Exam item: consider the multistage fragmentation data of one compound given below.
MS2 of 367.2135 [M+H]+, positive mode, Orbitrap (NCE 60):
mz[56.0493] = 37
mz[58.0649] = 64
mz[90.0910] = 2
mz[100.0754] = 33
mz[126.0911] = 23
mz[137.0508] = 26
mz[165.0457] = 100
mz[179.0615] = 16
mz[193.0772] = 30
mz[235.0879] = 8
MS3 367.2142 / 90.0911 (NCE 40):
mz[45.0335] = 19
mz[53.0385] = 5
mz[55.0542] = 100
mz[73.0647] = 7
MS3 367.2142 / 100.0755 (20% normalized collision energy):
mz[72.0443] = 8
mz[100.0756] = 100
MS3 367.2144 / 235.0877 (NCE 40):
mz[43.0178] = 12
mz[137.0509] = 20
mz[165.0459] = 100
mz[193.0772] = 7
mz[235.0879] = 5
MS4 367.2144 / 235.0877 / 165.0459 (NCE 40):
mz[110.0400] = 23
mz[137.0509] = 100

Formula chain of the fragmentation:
C18H28FN4O3+, minus C14H16FN3O2 gives C4H12NO+
C18H28FN4O3+, minus C13H18FN3O2 gives C5H10NO+
C18H28FN4O3+, minus C6H16N2O gives C12H12FN2O2+, minus C4H6O gives C8H6FN2O+
formula	C18H27FN4O3
smiles	CC(=O)N1CCCN(c2ccc(F)cc2NC(=O)NC(C)(C)CO)CC1
